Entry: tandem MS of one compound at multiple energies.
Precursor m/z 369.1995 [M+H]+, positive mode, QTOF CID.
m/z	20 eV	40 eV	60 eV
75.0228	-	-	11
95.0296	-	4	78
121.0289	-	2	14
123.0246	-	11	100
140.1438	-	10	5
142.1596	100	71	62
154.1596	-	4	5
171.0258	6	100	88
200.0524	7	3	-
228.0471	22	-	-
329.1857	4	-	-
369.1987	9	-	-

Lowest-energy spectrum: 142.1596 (C9H20N+) on top. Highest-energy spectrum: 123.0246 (C7H4FO+) on top.
1. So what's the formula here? C19H26F2N2O3
2. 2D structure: CC(C)(C)C1CCN(C(=O)CNC(=O)c2ccccc2OC(F)F)CC1
